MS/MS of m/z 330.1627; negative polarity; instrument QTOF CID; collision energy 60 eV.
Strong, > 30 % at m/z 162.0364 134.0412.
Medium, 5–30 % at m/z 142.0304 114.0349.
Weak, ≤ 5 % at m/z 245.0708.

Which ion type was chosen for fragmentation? [M-H]-. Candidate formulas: C20H26ClNO (-1.0 ppm), C18H22FN3O2 (+1.1 ppm), C15H26ClF4N (+3.0 ppm), C16H27FNO3P (-3.9 ppm), C15H26FN3O2S (-9.1 ppm); 35 CHNOPSFCl formulas within 10 ppm. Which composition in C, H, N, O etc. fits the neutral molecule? C18H22FN3O2. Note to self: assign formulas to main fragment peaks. 162.0364 C9H5FNO-; 134.0412 C8H5FN-; 114.0349 C8H4N-. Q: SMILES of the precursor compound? C1C(NC(=O)c2cc(=O)[nH]c3cc(F)ccc23)C(C)CN1C(C)C.
